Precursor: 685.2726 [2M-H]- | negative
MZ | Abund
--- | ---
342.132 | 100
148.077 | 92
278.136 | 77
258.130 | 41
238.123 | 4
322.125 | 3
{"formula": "C17H20F3NO3", "fragments": "342.132 C17H19F3NO3-; 278.136 C16H18F2NO-; 258.130 C16H17FNO-; 238.123 C16H16NO-; 148.077 C9H10NO-", "groups": "carboxylic acid; amide; benzene ring; trifluoromethyl", "smiles": "O=C(CCc1ccc(C(=O)O)cc1)NC1CCCC(C(F)(F)F)C1", "name": "4-(2-{[3-(trifluoromethyl)cyclohexyl]carbamoyl}ethyl)benzoic acid", "instrument": "Bruker timsTOF Pro 2", "collision_energy": "60 eV", "ccs": "251.0"}
